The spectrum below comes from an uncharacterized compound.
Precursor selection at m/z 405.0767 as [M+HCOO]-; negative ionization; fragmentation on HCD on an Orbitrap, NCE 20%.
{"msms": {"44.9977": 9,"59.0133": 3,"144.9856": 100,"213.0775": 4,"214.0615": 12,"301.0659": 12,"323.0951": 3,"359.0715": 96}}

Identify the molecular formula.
C17H14ClFN4O2
Inferred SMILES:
n1cc(CNC(=O)COc2ccc(F)cc2Cl)ccc1-n1ccnc1
